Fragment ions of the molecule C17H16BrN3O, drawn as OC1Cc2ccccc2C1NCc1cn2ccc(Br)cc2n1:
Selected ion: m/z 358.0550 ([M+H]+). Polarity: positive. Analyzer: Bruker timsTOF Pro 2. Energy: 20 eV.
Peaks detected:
225.9978(100.0)
208.9715(36.8)
358.0555(25.9)
133.0652(19.1)
CCS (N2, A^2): 176.8
